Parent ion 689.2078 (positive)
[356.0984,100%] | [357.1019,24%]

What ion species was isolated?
[2M+Na]+
Theoretical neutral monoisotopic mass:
333.1089
Predicted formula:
C17H14F3N3O
MS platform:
Bruker timsTOF Pro 2
CE:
40 eV
Collision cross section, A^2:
246.6
